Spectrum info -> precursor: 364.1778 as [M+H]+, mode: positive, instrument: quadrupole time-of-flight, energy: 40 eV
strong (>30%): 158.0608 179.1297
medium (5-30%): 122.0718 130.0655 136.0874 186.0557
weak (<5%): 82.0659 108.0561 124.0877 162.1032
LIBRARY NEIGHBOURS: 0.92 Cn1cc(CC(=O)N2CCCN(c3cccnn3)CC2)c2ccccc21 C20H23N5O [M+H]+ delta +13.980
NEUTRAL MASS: 363.1695
FORMULA: C20H21N5O2
SMILES: O=C(Cc1cc2ccccc2[nH]c1=O)N1CCCN(c2cccnn2)CC1
